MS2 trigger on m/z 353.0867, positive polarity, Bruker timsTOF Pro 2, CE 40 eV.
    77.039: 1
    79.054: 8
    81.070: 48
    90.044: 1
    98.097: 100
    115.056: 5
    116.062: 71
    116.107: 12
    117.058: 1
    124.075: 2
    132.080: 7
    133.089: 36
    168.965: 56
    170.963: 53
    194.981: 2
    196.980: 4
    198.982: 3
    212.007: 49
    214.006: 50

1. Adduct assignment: [M+H]+
2. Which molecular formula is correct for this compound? C16H21BrN2O2
3. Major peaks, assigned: 168.965 C7H6Br+, 116.062 C9H8+, 98.097 C6H12N+
4. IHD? 7
5. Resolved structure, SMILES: c1cc(Br)ccc1C1CC1NC(=O)NC1CCCCC1O
6. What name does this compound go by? 3-[(1R,2S)-2-(4-bromophenyl)cyclopropyl]-1-[(1S,2S)-2-hydroxycyclohexyl]urea
